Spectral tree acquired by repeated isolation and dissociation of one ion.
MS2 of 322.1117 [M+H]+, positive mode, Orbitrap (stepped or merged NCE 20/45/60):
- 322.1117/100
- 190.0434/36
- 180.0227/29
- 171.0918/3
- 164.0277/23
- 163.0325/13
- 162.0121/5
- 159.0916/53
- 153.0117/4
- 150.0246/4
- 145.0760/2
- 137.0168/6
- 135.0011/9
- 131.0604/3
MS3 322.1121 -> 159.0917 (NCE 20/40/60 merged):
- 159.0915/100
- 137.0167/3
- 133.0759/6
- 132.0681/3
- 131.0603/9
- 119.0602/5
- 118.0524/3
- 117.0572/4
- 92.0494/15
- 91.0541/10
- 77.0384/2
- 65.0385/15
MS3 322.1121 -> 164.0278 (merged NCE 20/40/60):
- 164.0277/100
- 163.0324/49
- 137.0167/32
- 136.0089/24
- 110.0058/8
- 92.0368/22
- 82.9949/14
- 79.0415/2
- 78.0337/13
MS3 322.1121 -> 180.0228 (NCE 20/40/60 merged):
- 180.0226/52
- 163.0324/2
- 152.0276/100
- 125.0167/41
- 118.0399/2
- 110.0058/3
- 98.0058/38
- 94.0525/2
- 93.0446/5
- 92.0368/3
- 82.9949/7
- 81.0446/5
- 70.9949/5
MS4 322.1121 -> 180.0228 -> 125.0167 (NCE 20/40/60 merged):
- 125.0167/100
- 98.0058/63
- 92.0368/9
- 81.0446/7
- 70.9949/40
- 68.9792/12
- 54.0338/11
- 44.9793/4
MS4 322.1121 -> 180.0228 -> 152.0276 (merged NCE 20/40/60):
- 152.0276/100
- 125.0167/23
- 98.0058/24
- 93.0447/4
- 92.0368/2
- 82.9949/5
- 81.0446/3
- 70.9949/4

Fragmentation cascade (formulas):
C17H16N5S+ -(C7H5N3S)-> C10H11N2+
C17H16N5S+ -(C10H10N2)-> C7H6N3S+
FORMULA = C17H15N5S
SMILES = Cc1nc2ccccc2n1C1CN(c2nc3cnccc3s2)C1
